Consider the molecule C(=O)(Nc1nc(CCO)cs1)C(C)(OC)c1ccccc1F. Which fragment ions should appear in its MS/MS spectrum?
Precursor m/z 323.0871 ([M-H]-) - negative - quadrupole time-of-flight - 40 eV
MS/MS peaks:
70.9961 → 4
141.0452 → 5
144.0446 → 12 (C9H6NO-)
146.0613 → 2 (C9H8NO-)
169.0773 → 3
171.0562 → 100
176.0712 → 17 (C10H10NO2-)
198.0260 → 7
199.0329 → 10
201.0664 → 5
213.0484 → 11 (C12H9N2S-)
214.0580 → 26
241.0442 → 6 (C13H9N2OS-)
242.0526 → 98
257.0399 → 5
258.0474 → 11 (C13H10N2O2S-)
Collision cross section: 176.4
